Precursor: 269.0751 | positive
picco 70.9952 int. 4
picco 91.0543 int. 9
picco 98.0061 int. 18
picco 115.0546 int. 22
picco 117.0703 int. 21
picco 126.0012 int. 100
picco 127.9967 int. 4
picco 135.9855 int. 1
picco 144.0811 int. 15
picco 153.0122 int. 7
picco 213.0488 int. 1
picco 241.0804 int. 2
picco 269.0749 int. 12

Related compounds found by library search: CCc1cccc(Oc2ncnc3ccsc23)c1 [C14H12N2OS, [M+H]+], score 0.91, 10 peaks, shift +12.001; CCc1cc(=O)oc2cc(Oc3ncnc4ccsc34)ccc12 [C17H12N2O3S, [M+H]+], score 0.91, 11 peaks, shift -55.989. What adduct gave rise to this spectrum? [M+H]+. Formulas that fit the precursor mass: C15H12N2OS (+2.9 ppm), C7H16N4O3S2 (+5.4 ppm), C17H10F2O (-8.0 ppm); 33 CHNOPSFCl formulas within 10 ppm. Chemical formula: C15H12N2OS. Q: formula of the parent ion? C15H13N2OS+. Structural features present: benzene ring; thiophene; pyrimidine. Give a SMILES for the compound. c1nc(Oc2ccc3c(c2)CCC3)c2sccc2n1. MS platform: Bruker timsTOF Pro 2. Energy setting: 40 eV. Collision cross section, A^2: 164.3.
